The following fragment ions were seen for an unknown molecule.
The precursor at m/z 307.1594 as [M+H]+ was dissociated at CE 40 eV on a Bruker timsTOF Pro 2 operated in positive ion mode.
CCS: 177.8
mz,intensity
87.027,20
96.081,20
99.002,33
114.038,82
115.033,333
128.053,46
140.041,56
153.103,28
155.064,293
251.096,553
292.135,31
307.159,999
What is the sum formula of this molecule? C15H22N4OS
Structure, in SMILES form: CC(C)(C)c1cn2nc(N3CCC4(CCOC4)C3)sc2n1
